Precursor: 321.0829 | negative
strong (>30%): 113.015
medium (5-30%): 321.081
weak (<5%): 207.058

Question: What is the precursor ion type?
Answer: [M-H]-
Question: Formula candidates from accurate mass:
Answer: C14H15FN4O2S (+0.6 ppm), C15H19N2O2PS (-1.0 ppm), C17H14N4OS (+4.2 ppm); 35 CHNOPSFCl formulas within 5 ppm
Question: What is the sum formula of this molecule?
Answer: C14H15FN4O2S
Question: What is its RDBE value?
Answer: 9
Question: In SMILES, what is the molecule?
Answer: C1(Oc2ncc(F)cn2)CCCN(C(=O)Nc2cccs2)C1
Question: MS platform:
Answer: Orbitrap ID-X
Question: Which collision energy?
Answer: NCE 15%
